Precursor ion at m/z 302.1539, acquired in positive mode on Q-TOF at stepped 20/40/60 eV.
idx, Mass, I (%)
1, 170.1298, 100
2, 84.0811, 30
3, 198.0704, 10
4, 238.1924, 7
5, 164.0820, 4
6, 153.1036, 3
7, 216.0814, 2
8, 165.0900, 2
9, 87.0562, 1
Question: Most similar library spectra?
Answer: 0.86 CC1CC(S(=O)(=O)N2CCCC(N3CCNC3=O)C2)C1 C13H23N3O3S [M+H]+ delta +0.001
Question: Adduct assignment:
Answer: [M+H]+
Question: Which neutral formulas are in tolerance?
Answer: C13H23N3O3S (+2.0 ppm), C18H20FNO2 (-3.9 ppm), C15H24ClNO3 (+7.1 ppm); 27 CHNOPSFCl formulas within 10 ppm
Question: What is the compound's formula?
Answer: C13H23N3O3S
Question: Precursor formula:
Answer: C13H24N3O3S+
Question: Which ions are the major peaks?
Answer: 198.0704 C8H12N3OS+, 170.1298 C8H16N3O+, 84.0811 C5H10N+
Question: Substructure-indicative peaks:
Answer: 84.0811 = tetrahydropyridinium (piperidine type)
Question: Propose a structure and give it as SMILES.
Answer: CC1(CS(=O)(=O)N2CCCC(N3CCNC3=O)C2)CC1
